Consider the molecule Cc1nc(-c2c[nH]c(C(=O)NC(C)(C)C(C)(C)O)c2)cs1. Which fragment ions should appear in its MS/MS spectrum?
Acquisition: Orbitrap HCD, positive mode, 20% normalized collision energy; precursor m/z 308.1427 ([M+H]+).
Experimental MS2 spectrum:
162.127 [1000]
124.075 [708] C7H10NO+
149.071 [187] C8H9N2O+
